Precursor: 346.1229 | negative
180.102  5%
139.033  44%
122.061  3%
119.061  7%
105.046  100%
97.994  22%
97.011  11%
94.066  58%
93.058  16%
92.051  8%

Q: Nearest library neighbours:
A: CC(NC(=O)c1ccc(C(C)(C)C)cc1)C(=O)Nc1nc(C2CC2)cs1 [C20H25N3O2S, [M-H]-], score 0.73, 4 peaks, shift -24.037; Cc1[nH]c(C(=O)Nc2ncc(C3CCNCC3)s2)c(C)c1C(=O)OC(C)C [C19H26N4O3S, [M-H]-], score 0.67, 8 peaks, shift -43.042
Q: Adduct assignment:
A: [M-H]-
Q: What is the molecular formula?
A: C17H21N3O3S
Q: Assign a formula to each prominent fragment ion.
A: 139.033 C6H7N2S-, 105.046 C6H5N2-, 94.066 C6H8N-
Q: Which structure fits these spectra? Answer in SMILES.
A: Cc1[nH]c(C(=O)Nc2nc(C3CC3)cs2)c(C)c1C(=O)OC(C)C
Q: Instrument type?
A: Bruker timsTOF Pro 2
Q: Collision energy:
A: 60 eV
Q: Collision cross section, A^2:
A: 192.2
